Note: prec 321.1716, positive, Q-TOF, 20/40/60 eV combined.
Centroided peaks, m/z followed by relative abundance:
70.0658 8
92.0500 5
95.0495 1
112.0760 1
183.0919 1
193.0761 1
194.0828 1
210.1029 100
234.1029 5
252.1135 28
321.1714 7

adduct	[M+H]+
formula	C19H20N4O
smiles	O=C(CC1CCCN1)Nc1ccccc1-c1nc2ccccc2[nH]1
